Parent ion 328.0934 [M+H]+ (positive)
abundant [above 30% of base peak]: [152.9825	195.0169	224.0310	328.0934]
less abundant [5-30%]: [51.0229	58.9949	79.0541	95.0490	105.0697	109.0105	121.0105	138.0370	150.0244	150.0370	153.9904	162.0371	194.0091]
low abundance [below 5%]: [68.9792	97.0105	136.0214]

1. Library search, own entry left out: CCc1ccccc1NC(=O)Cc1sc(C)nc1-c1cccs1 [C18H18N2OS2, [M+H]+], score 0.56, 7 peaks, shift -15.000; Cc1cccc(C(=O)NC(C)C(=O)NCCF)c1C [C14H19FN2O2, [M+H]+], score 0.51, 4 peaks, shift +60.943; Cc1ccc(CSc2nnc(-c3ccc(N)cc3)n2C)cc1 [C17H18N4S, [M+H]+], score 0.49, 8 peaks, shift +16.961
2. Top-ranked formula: C17H17N3S2
3. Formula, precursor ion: C17H18N3S2+
4. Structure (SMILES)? Cc1nc(C)c(-c2ccc(SCc3ccccc3C)nn2)s1
5. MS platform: Orbitrap ID-X, MSn scans merged into one pseudo-MS2
6. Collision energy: merged NCE 20/40/45/60
